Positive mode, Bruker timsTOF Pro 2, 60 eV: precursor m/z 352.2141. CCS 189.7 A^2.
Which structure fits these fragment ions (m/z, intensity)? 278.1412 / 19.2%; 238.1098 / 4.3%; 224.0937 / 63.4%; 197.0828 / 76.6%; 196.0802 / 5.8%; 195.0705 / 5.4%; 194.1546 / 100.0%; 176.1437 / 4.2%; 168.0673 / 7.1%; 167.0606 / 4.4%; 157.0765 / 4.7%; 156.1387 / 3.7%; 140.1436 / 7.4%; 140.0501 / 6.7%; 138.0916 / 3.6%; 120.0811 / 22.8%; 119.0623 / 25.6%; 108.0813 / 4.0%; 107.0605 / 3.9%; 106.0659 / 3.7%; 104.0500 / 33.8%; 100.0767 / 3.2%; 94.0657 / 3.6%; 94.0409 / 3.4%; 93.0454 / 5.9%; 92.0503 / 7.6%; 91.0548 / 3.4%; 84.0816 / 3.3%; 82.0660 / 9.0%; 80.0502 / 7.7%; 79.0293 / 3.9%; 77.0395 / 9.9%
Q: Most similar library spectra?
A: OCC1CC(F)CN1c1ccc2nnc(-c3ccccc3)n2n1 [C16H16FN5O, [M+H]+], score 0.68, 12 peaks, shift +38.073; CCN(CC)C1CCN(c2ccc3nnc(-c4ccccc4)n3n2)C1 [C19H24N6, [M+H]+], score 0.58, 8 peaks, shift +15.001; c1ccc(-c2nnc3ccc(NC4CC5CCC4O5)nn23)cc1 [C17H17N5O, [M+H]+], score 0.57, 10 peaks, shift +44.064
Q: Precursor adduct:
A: [M+H]+
Q: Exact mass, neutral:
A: 351.2059
Q: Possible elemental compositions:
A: C17H26FN5O2 (-0.7 ppm), C17H34FNOS2 (+0.7 ppm), C20H25N5O (+2.6 ppm), C15H25F4N5 (+6.3 ppm), C19H29NO5 (+6.4 ppm); 22 CHNOPSFCl formulas within 10 ppm
Q: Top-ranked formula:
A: C20H25N5O
Q: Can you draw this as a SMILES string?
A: CC(C)(C)C1CCN(c2ccc3nnc(-c4ccccc4)n3n2)CC1O
